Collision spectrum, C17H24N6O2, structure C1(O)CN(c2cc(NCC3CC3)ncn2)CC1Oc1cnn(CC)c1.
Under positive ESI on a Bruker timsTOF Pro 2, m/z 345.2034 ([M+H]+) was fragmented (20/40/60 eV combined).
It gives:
peak_mz | int | Annotation
---: | ---: | ---:
123.067 | 4 | C5H7N4+
161.083 | 4 | C8H9N4+
163.099 | 29 | C8H11N4+
175.099 | 7 | C9H11N4+
177.114 | 9 | C9H13N4+
217.146 | 97 | C12H17N4+
291.157 | 5 | C13H19N6O2+
345.204 | 100 | C17H25N6O2+
